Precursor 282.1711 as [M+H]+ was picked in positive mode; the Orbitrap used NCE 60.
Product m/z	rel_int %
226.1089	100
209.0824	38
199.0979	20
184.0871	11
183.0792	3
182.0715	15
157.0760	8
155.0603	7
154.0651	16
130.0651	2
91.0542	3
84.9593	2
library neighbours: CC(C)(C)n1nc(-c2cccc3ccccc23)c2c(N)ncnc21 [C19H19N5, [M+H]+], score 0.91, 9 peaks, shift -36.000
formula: C16H19N5
fragments: 226.1089 C12H12N5+; 209.0824 C12H9N4+
neutral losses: C4H8 (butene) to 226.1089
class: Azoles / Pyrazoles
smiles: c12c(N)ncnc1n(C(C)(C)C)nc2-c1ccc(C)cc1
